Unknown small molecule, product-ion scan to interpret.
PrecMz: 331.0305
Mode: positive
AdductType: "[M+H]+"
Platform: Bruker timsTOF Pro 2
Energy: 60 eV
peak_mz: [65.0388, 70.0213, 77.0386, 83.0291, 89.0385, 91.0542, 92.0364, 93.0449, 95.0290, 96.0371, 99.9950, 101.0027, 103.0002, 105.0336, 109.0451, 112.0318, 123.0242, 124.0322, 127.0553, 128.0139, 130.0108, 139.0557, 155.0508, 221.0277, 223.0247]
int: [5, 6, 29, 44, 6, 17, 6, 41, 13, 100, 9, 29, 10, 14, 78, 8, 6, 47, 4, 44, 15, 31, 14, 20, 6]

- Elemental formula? C13H12ClFN2O3S
- Structure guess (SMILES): c1(NS(=O)(=O)c2ccc(OC)c(F)c2C)ncccc1Cl
